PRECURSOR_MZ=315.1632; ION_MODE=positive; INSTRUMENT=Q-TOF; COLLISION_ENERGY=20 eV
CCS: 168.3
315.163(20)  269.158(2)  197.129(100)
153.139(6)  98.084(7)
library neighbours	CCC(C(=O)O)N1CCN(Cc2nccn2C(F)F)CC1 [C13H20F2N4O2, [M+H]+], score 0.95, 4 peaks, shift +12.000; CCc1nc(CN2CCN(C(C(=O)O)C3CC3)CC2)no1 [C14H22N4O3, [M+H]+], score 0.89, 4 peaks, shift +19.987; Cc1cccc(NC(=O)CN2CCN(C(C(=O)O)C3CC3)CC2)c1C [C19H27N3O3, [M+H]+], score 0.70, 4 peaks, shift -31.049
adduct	[M+H]+
candidate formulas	C14H20F2N4O2 (+1.6 ppm), C17H19FN4O (+5.2 ppm), C13H24F2O6 (+5.8 ppm), C9H23FN6O3S (+7.3 ppm); 33 CHNOPSFCl formulas within 10 ppm
formula	C14H20F2N4O2
fragments	197.129 C10H17N2O2+, 153.139 C9H17N2+, 98.084 C5H10N2+
smiles	C1CN(C(C(=O)O)C2CC2)CCN1Cc1nccn1C(F)F
